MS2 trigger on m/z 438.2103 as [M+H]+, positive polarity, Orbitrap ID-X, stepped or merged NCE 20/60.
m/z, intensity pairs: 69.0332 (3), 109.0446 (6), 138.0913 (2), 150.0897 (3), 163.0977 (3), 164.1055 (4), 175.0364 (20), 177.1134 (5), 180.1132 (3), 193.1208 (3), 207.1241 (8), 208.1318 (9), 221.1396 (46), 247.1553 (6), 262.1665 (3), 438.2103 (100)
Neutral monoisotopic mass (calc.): 437.2039. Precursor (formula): C21H27F3N5O2+. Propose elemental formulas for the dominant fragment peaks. 247.1553 C13H19N4O+; 221.1396 C11H17N4O+; 207.1241 C10H15N4O+; 177.1134 C9H13N4+; 175.0364 C8H6F3O+. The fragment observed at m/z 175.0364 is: C8H6F3O+. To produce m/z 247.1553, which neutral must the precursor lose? C8H8F3NO. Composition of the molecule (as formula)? C21H26F3N5O2. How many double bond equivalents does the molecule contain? 10. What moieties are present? tertiary amine, aniline nitrogen, benzene ring, piperazine, morpholine, pyrimidine, trifluoromethyl. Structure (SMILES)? Cc1nc(N2CCOCC2)cc(N2CCN(Cc3ccc(OC(F)(F)F)cc3)CC2)n1. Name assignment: 4-[2-methyl-6-(4-{[4-(trifluoromethoxy)phenyl]methyl}piperazin-1-yl)pyrimidin-4-yl]morpholine.
